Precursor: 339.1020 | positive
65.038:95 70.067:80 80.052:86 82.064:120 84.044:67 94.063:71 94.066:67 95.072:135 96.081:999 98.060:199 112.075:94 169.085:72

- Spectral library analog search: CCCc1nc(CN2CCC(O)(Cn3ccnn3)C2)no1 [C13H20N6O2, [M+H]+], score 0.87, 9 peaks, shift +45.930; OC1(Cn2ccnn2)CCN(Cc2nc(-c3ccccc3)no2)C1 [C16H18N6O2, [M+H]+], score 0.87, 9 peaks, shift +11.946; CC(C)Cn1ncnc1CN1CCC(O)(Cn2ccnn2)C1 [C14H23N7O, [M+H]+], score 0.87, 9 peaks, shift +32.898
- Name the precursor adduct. [M+Na]+
- Possible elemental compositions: C10H24N2O5S2 (+0.4 ppm), C13H21ClN4OS (+1.0 ppm), C10H19ClF2N4O3 (+4.4 ppm), C21H16O3 (+9.0 ppm), C10H16F4N4O3 (-9.7 ppm); 57 CHNOPSFCl formulas within 10 ppm
- Predicted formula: C13H21ClN4OS
- Formula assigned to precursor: C13H21ClN4NaOS+
- Rings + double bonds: 5
- Compound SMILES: CC(C)CNC(=O)C1(NCc2nnsc2Cl)CCCC1
- Best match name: 1-{[(5-chloro-1,2,3-thiadiazol-4-yl)methyl]amino}-N-(2-methylpropyl)cyclopentane-1-carboxamide
- Instrument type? Bruker timsTOF Pro 2
- Energy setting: 60 eV
- Collision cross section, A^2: 180.8
